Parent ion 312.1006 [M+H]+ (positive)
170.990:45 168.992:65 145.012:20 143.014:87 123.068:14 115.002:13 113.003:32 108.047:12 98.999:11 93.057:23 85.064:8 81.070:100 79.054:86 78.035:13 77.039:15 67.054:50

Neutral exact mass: 311.0924
Formula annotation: C15H18ClNO4
2D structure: c1(Cl)ccc(OC)c(NC(=O)CC2(C(=O)O)CCCC2)c1
MS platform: Bruker timsTOF Pro 2
Which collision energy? 60 eV
Collision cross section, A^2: 171.8
